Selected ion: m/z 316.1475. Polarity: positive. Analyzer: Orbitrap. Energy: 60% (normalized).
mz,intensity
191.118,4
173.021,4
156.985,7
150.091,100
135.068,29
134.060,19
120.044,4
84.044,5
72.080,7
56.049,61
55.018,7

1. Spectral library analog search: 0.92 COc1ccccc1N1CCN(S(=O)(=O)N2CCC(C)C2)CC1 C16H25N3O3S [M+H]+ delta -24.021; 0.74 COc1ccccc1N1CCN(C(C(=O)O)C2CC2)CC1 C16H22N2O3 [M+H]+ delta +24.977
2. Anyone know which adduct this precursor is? [M+H]+
3. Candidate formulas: C16H23ClFNO2 (+0.3 ppm), C17H21N3OS (-1.0 ppm), C11H20F3N3O4 (-1.2 ppm), C9H23ClFN7S (-1.9 ppm), C18H22NO2P (+4.5 ppm); 15 CHNOPSFCl formulas within 5 ppm
4. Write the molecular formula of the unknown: C17H21N3OS
5. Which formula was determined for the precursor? C17H22N3OS+
6. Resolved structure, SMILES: C1CN(c2ccccc2OC)CCN1N=C(C)c1cccs1
